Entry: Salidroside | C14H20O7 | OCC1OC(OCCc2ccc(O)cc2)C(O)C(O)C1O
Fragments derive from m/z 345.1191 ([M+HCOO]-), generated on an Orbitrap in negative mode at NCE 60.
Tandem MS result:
>30%: 44.998; 59.013 | 5-30%: 71.014; 119.050 | <5%: 85.029; 89.024
